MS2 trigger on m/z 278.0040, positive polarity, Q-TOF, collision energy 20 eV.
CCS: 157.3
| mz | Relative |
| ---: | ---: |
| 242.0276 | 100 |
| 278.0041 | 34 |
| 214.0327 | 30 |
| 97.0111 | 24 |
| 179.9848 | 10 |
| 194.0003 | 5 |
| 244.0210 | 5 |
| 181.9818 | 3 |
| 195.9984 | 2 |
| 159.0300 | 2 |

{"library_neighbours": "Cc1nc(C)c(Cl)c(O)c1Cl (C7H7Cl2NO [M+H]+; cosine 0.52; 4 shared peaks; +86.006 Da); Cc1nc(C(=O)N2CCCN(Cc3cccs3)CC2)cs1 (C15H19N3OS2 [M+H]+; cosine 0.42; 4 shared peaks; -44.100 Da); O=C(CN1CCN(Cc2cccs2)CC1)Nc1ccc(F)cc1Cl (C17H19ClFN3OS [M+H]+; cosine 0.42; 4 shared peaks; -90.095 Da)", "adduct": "[M+H-CH3OH]+", "neutral_mass": "309.0226", "candidate_formulas": "C14H12ClNO3S (+1.0 ppm), C12H9ClFN5S (-7.1 ppm), C6H17Cl2N5OS2 (-7.2 ppm); 74 CHNOPSFCl formulas within 10 ppm", "formula": "C14H12ClNO3S", "neutral_losses": "ClH (hydrogen chloride) to 242.0276", "rdbe": "9", "smiles": "c1c(C(=O)OC)ccc(Cl)c1NC(=O)Cc1cccs1"}
